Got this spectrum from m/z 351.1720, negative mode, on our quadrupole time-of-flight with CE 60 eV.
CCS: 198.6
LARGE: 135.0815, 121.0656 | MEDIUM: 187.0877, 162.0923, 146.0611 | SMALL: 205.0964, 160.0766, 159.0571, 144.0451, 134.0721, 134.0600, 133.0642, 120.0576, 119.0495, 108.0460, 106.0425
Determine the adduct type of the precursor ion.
[M-H]-
What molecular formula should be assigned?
C21H24N2O3
Connectivity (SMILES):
Cc1ccc2c(c1C)OCC2NC(=O)c1cc2c([nH]c1=O)CCCCC2
